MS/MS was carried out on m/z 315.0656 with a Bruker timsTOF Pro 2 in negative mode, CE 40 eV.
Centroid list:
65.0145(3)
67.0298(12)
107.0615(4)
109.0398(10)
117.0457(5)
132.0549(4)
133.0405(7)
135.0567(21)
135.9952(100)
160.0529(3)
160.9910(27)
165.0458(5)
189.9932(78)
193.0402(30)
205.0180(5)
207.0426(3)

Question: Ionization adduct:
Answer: [M-H]-
Question: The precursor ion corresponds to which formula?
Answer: C15H12ClN4O2-
Question: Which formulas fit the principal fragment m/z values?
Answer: 193.0402 C12H5N2O-; 189.9932 C9H3ClN2O-; 135.9952 C7H3ClN-
Question: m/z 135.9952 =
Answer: C7H3ClN-
Question: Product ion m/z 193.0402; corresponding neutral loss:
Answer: C3H7ClN2O
Question: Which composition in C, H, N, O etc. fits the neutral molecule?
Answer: C15H13ClN4O2
Question: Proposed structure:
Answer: N#Cc1ccc(Cl)c(C(=O)NC2CC(O)C2n2cccn2)c1
